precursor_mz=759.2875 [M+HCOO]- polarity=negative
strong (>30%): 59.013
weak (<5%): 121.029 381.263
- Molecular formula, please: C37H46O14
- Can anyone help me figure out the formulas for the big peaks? 59.013 C2H3O2-
- Any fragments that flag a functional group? 59.013 = acetate or sugar cross-ring ion
- Compound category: Hexacarboxylic acids and derivatives
- Putative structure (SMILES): CC(=O)OCC(=O)OC1C2C(OC(=O)c3ccccc3)C(C)CC2(O)C(OC(C)=O)C2(C)C3CC(C)(C)C(=O)C3CC1(OC(C)=O)C2OC(C)=O
- Source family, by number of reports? Euphorbiaceae
- Instrument: Orbitrap ID-X
- CE: NCE 20
